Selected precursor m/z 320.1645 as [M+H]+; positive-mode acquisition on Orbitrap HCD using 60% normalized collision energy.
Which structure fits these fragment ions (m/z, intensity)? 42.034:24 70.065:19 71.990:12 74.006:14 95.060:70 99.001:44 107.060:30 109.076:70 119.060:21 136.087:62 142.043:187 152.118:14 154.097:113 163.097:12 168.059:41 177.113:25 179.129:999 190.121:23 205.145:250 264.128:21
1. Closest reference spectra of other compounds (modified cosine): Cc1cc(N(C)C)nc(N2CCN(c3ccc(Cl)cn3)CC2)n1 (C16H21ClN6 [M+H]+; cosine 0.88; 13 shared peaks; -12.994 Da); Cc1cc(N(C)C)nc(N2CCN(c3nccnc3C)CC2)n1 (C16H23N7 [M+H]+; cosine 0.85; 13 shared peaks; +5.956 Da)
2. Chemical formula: C14H21N7S
3. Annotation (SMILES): Cc1cc(N(C)C)nc(N2CCN(c3nnc(C)s3)CC2)n1
